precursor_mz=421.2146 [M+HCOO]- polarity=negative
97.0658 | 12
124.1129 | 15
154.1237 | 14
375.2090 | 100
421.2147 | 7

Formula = C21H29FN2O3
Precursor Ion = C22H30FN2O5-
Smiles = O=C(NC1CCOC(c2ccc(F)cc2)C1)N1CCOCC2(CCCC2)C1
Instrument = Bruker timsTOF Pro 2
Collision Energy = 20/40/60 eV combined
Ccs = 202.0
